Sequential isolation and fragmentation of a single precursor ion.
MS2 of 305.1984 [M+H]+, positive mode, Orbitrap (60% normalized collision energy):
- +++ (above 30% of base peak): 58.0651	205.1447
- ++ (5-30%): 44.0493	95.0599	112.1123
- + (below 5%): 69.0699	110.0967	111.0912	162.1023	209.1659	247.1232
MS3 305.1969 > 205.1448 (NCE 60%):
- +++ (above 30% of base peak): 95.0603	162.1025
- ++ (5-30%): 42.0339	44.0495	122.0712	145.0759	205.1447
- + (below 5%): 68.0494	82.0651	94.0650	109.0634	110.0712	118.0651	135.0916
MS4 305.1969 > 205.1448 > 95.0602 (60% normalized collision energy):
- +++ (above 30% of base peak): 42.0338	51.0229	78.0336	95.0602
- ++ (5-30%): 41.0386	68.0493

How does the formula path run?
C16H25N4O2+ -(C5H8O2)-> C11H17N4+ -(C6H10N2)-> C5H7N2+
- Give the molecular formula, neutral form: C16H24N4O2
- Output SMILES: CN1CC(CN2CCCC(COc3ncccn3)C2)CC1=O
